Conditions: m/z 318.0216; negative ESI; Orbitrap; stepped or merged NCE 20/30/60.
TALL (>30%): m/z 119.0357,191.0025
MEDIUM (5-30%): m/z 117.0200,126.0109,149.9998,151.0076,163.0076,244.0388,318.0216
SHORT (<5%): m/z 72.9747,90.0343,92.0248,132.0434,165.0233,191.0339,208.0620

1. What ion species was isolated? [M-H]-
2. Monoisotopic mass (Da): 319.0295
3. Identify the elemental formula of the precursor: C13H9ClN5OS-
4. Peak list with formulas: 149.9998 C5H2N4S-, 126.0109 C6H5ClN-, 119.0357 C5H3N4-, 117.0200 C5HN4-
5. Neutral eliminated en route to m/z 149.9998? C8H7ClNO
6. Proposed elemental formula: C13H10ClN5OS
7. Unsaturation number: 11
8. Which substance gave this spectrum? N-(2-chlorophenyl)-2-(9H-purin-6-ylsulfanyl)acetamide
9. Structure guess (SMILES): c1(SCC(=O)Nc2ccccc2Cl)ncnc2nc[nH]c12
